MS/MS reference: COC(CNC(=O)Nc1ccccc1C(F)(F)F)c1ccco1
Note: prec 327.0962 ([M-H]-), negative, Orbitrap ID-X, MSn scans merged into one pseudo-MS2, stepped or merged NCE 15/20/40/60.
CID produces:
ions = [(50.0035, 48), (74.0036, 56), (100.0193, 154, "C7H2N-"), (120.0254, 80, "C7H3FN-"), (140.0316, 86, "C7H4F2N-"), (160.0376, 1000, "C7H5F3N-"), (327.0948, 64, "C15H14F3N2O3-")]
